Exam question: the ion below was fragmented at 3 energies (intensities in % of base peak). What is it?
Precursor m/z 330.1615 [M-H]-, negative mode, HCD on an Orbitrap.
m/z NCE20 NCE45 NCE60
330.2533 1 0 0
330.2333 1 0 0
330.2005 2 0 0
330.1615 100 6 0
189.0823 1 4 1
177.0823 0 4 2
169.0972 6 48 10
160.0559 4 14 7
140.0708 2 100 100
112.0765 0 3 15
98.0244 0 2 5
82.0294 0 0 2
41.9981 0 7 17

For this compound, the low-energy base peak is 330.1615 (C18H21FN3O2-) and the high-energy base peak is 140.0708 (C7H10NO2-).
Composition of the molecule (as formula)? C18H22FN3O2
Q: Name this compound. 1-[2-(5-fluoro-1H-indol-3-yl)ethyl]-5-oxo-N-(propan-2-yl)pyrrolidine-3-carboxamide
Q: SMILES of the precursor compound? CC(C)NC(=O)C1CC(=O)N(CCc2c[nH]c3ccc(F)cc23)C1
